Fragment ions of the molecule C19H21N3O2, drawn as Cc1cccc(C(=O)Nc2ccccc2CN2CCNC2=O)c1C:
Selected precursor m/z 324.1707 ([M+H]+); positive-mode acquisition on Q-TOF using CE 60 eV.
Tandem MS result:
m/z  abundance [%]  label
77.039  22  C6H5+
79.055  20  C6H7+
103.055  22  C8H7+
105.070  100  C8H9+
133.066  22  C9H9O+
CCS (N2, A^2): 176.6
